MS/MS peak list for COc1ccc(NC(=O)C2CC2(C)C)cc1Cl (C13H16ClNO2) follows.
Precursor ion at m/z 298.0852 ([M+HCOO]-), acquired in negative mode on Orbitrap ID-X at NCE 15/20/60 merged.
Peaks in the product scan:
[44.9977, 707] / [140.9981, 373] / [167.9850, 170] / [237.0561, 154] / [252.0796, 1000]
